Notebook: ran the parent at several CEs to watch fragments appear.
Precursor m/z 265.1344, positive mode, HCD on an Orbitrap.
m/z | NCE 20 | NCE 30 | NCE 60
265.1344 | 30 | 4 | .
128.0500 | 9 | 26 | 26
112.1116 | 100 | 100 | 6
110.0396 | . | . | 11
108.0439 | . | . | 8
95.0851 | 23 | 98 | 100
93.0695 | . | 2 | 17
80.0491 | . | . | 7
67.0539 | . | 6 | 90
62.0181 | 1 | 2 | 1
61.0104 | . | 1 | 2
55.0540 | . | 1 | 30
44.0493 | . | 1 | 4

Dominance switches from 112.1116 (C7H14N+) to 95.0851 (C7H11+) across the collision energy range.
{"adduct": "[M+H]+", "fragments": "112.1116 C7H14N+; 110.0396 C6H5FN+; 95.0851 C7H11+; 93.0695 C7H9+; 67.0539 C5H7+; 55.0540 C4H7+", "formula": "C14H17FN2O2", "smiles": "OC1(CNc2nc3c(F)cccc3o2)CCCCC1"}
